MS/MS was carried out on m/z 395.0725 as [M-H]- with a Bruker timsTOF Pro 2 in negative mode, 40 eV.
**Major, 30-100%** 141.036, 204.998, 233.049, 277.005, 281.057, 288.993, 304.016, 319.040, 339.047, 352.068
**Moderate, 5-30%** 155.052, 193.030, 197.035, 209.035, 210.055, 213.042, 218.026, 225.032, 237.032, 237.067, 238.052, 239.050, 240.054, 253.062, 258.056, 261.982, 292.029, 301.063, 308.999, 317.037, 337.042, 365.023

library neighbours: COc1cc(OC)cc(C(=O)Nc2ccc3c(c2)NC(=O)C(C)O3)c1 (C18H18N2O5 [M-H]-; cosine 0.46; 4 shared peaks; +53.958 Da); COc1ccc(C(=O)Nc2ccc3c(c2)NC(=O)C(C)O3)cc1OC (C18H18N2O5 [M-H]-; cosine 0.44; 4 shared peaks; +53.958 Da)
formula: C17H17FN2O6S
fragments: 365.023 C15H10FN2O6S-; 352.068 C16H15FNO5S-; 339.047 C14H12FN2O5S-; 317.037 C15H10FN2O3S-; 304.016 C13H8N2O5S-; 204.998 C7H6FO4S-; 155.052 C8H8FO2-; 141.036 C7H6FO2-
smiles: COc1cc(F)c(S(=O)(=O)Nc2ccc3c(c2)NC(=O)C(C)O3)cc1OC
